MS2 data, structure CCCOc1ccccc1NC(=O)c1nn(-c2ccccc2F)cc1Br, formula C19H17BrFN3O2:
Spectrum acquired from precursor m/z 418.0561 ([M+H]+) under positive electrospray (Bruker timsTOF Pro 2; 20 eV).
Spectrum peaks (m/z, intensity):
peak	ProductMz	Abundance %	assignment
1	266.9570	100	C10H5BrFN2O+
2	358.0004	24	C16H10BrFN3O+
3	376.0108	34	C16H12BrFN3O2+
4	400.0474	7	C19H16BrFN3O+
5	418.0577	83	C19H18BrFN3O2+
CCS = 202.8
